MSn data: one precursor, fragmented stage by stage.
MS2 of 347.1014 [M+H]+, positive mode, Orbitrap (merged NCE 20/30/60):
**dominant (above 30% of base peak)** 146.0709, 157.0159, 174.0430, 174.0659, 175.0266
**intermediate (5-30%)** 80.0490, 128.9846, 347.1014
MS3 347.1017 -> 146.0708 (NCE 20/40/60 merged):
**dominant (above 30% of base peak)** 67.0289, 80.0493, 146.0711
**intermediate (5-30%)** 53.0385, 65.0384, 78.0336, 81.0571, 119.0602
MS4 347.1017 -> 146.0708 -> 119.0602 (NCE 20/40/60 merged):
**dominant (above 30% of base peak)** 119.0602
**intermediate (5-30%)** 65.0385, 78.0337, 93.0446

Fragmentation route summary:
C15H16ClN6O2+ -(C7H8ClN3O2)-> C8H8N3+ -(CHN)-> C7H7N2+
1. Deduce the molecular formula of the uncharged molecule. C15H15ClN6O2
2. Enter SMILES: CCn1cc(Cl)c(C(=O)N2CCc3nc4cc[nH]n4c(=O)c3C2)n1
